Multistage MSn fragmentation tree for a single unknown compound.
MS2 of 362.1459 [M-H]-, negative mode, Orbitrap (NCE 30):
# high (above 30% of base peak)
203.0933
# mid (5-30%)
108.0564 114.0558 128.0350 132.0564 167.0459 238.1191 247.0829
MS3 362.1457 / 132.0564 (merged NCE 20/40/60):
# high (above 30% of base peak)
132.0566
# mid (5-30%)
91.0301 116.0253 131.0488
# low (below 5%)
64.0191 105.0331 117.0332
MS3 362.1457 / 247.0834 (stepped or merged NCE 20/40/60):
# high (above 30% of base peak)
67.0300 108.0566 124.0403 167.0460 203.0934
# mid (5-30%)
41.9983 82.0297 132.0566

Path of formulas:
C16H20N5O5-, minus C9H14N2O5 gives C7H6N3-
C16H20N5O5-, minus C5H9NO2 gives C11H11N4O3-
FORMULA	C16H21N5O5
SMILES	C1CCC(C(=O)O)N1C(=O)C(Cc1cnc[nH]1)NC(=O)C1CCC(=O)N1
NAME	Pglu-his-pro
